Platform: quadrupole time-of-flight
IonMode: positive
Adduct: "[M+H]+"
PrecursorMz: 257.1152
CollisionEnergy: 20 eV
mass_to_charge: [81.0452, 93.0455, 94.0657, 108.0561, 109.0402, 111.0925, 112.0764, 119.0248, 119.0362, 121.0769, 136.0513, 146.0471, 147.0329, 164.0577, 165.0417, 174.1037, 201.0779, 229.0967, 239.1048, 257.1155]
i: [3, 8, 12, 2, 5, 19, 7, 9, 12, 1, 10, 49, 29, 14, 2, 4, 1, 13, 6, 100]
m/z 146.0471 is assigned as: C6H4N5+. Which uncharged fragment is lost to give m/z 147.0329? C6H10N2. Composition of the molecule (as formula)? C12H12N6O. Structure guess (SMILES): N#CC1CCC(NC(=O)c2ccc3[nH]nnc3n2)C1.
